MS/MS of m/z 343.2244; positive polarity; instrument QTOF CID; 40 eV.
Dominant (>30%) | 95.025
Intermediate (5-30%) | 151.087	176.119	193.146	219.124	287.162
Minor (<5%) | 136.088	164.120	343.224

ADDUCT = [M+H]+
FORMULA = C18H26N6O
SMILES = CC(C)(C)n1cc(C(=O)N2CCCC(c3nnc4n3CCC4)C2)cn1
